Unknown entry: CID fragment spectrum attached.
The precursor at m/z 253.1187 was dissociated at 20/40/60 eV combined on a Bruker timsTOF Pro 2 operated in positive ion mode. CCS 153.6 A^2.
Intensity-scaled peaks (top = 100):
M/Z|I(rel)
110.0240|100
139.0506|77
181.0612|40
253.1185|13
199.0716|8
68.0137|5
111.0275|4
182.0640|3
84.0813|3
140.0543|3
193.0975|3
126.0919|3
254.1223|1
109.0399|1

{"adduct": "[M+H]+", "neutral_mass": "252.1110", "fragments": "181.0612 C8H9N2O3+; 139.0506 C6H7N2O2+; 110.0240 C5H4NO2+", "formula": "C12H16N2O4", "groups": "carboxylic acid; amide", "smiles": "OC(=O)CCN(CC1CC1)C(=O)c1ncoc1C"}
